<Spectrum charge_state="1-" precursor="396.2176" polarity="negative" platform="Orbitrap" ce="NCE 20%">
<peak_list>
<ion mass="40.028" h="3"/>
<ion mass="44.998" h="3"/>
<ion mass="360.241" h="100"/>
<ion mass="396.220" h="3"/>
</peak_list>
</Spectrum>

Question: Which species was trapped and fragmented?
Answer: [M+Cl]-
Question: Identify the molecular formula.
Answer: C19H31N5O2
Question: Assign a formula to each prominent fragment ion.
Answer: 360.241 C19H30N5O2-
Question: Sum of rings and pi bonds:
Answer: 7
Question: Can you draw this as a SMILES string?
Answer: C1CC(N2CCC(CCNC(=O)c3ccc(C(N)=O)[nH]3)CC2)CCN1C
